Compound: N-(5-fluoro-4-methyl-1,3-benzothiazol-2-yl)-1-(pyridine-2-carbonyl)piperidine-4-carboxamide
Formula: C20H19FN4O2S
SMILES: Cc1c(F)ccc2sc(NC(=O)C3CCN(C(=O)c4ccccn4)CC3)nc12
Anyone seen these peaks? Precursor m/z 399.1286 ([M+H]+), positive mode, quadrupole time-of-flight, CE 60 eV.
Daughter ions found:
78.0350 100
106.0298 46
124.0569 2
135.0562 8
141.0175 7
156.0289 5
160.0765 3
168.0160 7
171.0928 2
183.0396 67
189.1030 5
Collision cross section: 187.3
